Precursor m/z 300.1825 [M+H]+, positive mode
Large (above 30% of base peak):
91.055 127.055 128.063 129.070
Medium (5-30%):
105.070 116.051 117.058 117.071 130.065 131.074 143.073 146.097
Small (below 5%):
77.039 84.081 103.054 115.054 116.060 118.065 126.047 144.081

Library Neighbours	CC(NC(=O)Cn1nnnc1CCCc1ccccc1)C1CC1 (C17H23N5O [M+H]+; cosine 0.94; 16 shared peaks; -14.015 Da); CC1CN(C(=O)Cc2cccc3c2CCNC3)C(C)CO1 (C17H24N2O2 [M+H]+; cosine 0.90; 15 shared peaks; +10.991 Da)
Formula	C16H21N5O
Precursor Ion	C16H22N5O+
Fragments	117.071 C9H9+; 105.070 C8H9+; 91.055 C7H7+
Smiles	n1nc(CCCc2ccccc2)n(CC(=O)NCC2CC2)n1
Instrument	Bruker timsTOF Pro 2
Collision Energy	60 eV
Ccs	173.9
